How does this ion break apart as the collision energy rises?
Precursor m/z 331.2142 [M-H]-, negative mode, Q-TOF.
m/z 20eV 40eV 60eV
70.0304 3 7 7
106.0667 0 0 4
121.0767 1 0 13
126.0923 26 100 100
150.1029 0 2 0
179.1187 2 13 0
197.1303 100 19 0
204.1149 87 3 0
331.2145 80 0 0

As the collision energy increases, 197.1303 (C10H17N2O2-) gives way to 126.0923 (C7H12NO-) as the dominant ion.
Formula: C18H28N4O2
What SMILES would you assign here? O=C(CCNC(=O)C1CCCCC1)NCc1[nH]nc2c1CCCC2
